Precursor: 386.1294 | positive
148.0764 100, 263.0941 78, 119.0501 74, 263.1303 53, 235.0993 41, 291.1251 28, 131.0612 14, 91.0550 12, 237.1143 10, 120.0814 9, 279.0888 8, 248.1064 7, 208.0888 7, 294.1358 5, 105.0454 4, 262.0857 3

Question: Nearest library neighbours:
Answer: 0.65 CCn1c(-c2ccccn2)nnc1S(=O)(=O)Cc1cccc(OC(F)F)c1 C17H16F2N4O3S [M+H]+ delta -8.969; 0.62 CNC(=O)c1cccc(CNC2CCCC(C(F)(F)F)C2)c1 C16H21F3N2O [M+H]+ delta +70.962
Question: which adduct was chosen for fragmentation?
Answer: [M+H]+
Question: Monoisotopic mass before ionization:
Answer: 385.1209
Question: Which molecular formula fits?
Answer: C18H19N5O3S
Question: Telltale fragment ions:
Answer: 91.0550 = benzyl/tropylium
Question: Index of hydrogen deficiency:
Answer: 12
Question: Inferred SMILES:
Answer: CCn1c(-c2ccccn2)nnc1S(=O)(=O)Cc1cccc(C(=O)NC)c1
Question: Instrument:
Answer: Bruker timsTOF Pro 2
Question: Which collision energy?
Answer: 40 eV
Question: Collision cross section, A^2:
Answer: 180.7
